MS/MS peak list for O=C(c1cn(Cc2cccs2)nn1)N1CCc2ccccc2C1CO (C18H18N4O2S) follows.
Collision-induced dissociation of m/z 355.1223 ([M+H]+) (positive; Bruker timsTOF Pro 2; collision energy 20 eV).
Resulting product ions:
• 97.011 (Intensität 100) "C5H5S+"
• 146.096 (Intensität 5) "C10H12N+"
• 162.093 (Intensität 4) "C10H12NO+"
• 176.112 (Intensität 3)
• 337.112 (Intensität 9) "C18H17N4OS+"
• 355.122 (Intensität 30) "C18H19N4O2S+"
Ion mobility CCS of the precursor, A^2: 185.4
